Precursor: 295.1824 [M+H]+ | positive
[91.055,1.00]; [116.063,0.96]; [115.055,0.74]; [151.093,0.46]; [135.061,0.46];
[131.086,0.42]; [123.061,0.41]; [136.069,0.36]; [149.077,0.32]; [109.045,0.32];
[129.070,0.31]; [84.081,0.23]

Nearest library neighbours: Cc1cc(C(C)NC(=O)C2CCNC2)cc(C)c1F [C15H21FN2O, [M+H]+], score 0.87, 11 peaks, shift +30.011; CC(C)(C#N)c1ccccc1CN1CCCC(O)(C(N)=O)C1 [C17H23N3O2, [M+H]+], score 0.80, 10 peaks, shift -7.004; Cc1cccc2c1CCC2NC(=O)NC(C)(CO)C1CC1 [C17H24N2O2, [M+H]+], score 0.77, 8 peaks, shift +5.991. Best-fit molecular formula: C16H23FN2O2. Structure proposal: Cc1cc(C(C)NC(=O)N2CCCC(O)C2)cc(C)c1F. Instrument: Bruker timsTOF Pro 2. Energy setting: 60 eV. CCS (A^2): 171.3.
